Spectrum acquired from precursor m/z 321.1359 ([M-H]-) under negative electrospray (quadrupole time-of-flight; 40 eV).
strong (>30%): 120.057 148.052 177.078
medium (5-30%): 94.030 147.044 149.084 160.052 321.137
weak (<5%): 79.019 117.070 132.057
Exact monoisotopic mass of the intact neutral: 322.1430
Parent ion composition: C18H17N4O2-
Which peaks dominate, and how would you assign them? 177.078 C8H9N4O-; 160.052 C8H6N3O-; 149.084 C7H9N4-; 148.052 C7H6N3O-; 120.057 C6H6N3-; 117.070 C9H9-; 94.030 C5H4NO-
Propose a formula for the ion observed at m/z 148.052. C7H6N3O-
Anyone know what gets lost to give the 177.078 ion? C10H8O
Proposed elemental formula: C18H18N4O2
Anyone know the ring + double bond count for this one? 12
Functional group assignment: amide; benzene ring; furan
Assigned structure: O=C(NCCc1nnc(-c2ccco2)[nH]1)C1CC1c1ccccc1
